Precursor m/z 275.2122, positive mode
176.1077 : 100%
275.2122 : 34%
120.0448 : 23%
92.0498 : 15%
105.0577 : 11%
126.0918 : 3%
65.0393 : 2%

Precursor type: [M+H]+. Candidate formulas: C17H26N2O (+1.5 ppm), C14H27FN2O2 (-2.7 ppm), C16H31ClO (-5.2 ppm), C10H23FN8 (+7.1 ppm); 5 CHNOPSFCl formulas within 10 ppm. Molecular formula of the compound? C17H26N2O. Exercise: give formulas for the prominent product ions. 176.1077 C11H14NO+, 126.0918 C7H12NO+, 120.0448 C7H6NO+, 105.0577 C7H7N+, 92.0498 C6H6N+. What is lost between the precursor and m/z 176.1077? C6H13N. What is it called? 4-(2-methylpiperidine-1-carbonyl)-N-(2-methylpropyl)aniline. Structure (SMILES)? N(CC(C)C)c1ccc(C(=O)N2CCCCC2C)cc1. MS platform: Bruker timsTOF Pro 2. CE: 20/40/60 eV combined. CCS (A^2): 173.4.
